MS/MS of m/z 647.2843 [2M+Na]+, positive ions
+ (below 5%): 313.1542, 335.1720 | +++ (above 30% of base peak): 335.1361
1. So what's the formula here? C18H20N2O3
2. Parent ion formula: C36H40N4NaO6+
3. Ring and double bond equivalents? 10
4. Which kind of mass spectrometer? Bruker timsTOF Pro 2
5. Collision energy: 40 eV
6. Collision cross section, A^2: 233.6
